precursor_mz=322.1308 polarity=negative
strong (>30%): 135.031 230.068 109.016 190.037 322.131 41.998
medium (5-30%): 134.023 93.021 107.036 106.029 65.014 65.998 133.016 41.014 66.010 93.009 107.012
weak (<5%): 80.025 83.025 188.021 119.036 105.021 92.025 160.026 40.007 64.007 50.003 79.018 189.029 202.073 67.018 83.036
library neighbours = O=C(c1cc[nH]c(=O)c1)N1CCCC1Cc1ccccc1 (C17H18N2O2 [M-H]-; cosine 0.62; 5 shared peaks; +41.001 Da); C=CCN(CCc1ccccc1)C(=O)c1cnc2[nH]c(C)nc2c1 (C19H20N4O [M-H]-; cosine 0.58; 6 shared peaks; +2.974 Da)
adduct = [M-H]-
neutral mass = 323.1382
candidate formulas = C13H22FNO7 (+0.1 ppm), C17H17N5O2 (-0.5 ppm), C9H19ClFN9O (-1.3 ppm), C16H21NO6 (+3.7 ppm); 17 CHNOPSFCl formulas within 5 ppm
formula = C17H17N5O2
fragments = 230.068 C10H8N5O2-; 190.037 C7H4N5O2-; 135.031 C5H3N4O-; 134.023 C5H2N4O-; 41.998 CNO-
smiles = c12nc[nH]n1c(=O)cc(C(=O)N1CCC(Cc3ccccc3)C1)n2
instrument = Orbitrap ID-X, MSn scans merged into one pseudo-MS2
collision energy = NCE 20/40/60 merged
